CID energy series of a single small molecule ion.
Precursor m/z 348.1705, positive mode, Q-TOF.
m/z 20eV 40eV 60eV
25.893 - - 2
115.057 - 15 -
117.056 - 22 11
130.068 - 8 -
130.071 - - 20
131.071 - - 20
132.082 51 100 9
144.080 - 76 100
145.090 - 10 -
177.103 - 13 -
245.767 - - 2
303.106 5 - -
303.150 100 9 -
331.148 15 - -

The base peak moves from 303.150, C20H19N2O+, at the lowest energy to 144.080, C10H10N+, at the highest.
What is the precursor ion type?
[M+H]+
Fragment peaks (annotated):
331.148 C21H19N2O2+, 303.150 C20H19N2O+, 177.103 C10H13N2O+, 145.090 C10H11N+, 144.080 C10H10N+, 132.082 C9H10N+, 117.056 C8H7N+
Which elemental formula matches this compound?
C21H21N3O2
Name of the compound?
(3S)-2-[2-(7-methyl-1H-indol-3-yl)acetyl]-1,2,3,4-tetrahydroisoquinoline-3-carboxamide
Inferred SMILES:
Cc1cccc2c(CC(=O)N3Cc4ccccc4CC3C(N)=O)c[nH]c12
